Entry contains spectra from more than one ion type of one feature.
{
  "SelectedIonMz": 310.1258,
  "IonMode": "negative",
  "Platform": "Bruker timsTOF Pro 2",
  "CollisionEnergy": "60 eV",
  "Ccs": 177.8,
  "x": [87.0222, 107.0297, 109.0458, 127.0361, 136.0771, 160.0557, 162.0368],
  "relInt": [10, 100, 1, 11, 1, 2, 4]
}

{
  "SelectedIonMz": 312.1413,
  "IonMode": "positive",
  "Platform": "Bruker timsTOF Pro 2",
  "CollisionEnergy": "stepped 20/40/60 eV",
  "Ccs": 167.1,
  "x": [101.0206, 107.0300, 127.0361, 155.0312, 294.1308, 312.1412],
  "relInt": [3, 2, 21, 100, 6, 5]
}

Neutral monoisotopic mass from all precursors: 311.1331 from 310.1258 as [M-H]-; 311.1340 from 312.1413 as [M+H]+.
Elemental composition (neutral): C16H19F2NO3. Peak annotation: from the [M-H]- precursor, 127.0361 C7H5F2-, 107.0297 C7H4F-, 87.0222 C7H3-. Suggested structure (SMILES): C1C(CCC(=O)O)CCCN1C(=O)c1cc(F)c(C)cc1F. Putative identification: 3-[1-(2,5-difluoro-4-methylbenzoyl)piperidin-3-yl]propanoic acid.
